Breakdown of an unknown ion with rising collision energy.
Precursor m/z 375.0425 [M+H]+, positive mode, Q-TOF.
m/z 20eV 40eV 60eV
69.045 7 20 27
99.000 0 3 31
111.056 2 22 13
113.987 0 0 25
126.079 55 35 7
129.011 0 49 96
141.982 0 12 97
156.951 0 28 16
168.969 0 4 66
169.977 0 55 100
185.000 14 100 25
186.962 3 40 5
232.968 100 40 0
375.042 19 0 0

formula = C14H15ClN2O6S
smiles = CCc1onc(C)c1NS(=O)(=O)c1cc(OC)c(C(=O)O)cc1Cl
